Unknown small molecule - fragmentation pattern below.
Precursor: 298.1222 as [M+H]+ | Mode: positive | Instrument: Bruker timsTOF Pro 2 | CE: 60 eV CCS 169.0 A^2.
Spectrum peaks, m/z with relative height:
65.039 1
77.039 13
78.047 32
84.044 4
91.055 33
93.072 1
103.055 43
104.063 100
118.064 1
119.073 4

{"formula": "C13H19N3O3S", "groups": "sulfonamide, urea, benzene ring", "smiles": "CNS(=O)(=O)Cc1ccc(CNC(=O)N2CCC2)cc1"}
